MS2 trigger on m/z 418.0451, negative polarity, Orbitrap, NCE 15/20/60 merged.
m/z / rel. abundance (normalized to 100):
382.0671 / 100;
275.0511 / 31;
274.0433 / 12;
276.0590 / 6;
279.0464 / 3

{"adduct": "[M+Cl]-", "formula": "C19H17N3O2S2", "smiles": "c1(Nc2ccnc3ccc(S(=O)(=O)C(C)C)cc23)ccc2scnc2c1"}
